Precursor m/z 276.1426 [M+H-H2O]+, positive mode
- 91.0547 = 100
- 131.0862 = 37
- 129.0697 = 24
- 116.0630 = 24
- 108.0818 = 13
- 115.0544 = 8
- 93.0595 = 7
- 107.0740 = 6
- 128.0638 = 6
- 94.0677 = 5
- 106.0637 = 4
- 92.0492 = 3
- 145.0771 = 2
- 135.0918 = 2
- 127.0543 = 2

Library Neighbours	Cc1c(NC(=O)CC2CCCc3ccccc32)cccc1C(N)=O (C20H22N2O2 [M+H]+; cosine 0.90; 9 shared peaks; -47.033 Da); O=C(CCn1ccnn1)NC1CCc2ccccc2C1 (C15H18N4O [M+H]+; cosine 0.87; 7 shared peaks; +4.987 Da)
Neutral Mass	293.1449
Formula	C16H23NO2S
Fragments	131.0862 C10H11+, 129.0697 C10H9+, 91.0547 C7H7+
Diagnostic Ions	91.0547 = benzyl/tropylium
Groups	amide, alcohol, thioether, benzene ring
Smiles	C(C)(O)(CNC(=O)C1CCCc2ccccc21)CSC
Instrument	Bruker timsTOF Pro 2
Collision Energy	60 eV
Ccs	167.3
